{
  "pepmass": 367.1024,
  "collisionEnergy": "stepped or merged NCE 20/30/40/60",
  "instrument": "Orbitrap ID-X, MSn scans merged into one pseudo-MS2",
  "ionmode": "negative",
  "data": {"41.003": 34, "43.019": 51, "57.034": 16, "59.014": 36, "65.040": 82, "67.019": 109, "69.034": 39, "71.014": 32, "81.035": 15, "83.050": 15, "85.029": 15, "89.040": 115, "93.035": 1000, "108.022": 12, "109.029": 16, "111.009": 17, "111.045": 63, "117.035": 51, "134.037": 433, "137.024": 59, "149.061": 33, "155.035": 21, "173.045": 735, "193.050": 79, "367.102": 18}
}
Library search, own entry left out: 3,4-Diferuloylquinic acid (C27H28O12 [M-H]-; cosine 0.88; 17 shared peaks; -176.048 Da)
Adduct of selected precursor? [M-H]-
Exact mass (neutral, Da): 368.1107
Formula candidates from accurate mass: C14H12N10O3 (+0.8 ppm), C15H26Cl2N2O2S (+1.3 ppm), C17H20O9 (-2.9 ppm); 67 CHNOPSFCl formulas within 5 ppm
So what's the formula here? C17H20O9
Fragmentation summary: 193.050 C10H9O4-; 173.045 C7H9O5-; 134.037 C8H6O2-; 111.045 C6H7O2-; 93.035 C6H5O-; 89.040 C7H5-; 67.019 C4H3O-; 65.040 C5H5-
Compound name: 4-Feruloylquinic acid
Suggested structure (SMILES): O=C(C=Cc1ccc(O)c(OC)c1)OC1C(O)CC(O)(C(=O)O)CC1O
Literature-reported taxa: Coffea canephora, Coffea arabica
